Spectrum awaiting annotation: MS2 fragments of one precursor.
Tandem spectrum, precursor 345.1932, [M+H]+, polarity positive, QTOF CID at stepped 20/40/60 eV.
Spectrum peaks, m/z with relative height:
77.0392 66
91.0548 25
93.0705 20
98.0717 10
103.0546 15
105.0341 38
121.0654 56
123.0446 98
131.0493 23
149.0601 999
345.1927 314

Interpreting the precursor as [M+H]+ gives M = 345.1932 - 1.0073, i.e. 344.1859 Da.
Even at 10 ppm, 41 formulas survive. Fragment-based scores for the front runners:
C11H24N10OS +1.2 ppm, 100%
C18H24N4O3 +3.1 ppm, 100%
C12H25N8O2P +6.1 ppm, 100%
C13H22F2N8O -7.4 ppm, 100%
C11H21FN10O2 +7.6 ppm, 100%
Parsimony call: C18H24N4O3 (+3.1 ppm, RDBE 9) beats C11H24N10OS, which covers the fragments equally but needs more heteroatom kinds.
The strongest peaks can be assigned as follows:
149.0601 C9H9O2+, loss of C9H16N4O
123.0446 C7H7O2+, loss of C11H18N4O
121.0654 C8H9O+, loss of C10H16N4O2
105.0341 C7H5O+, loss of C11H20N4O2
77.0392 C6H5+, loss of C12H20N4O3; phenyl
Matched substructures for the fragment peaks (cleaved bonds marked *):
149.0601 *Cc1ccc2c(c1)OCCO2
Candidate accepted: Cn1cnnc1CC1(O)CCCN(Cc2ccc3c(c2)OCCO3)C1, C18H24N4O3.
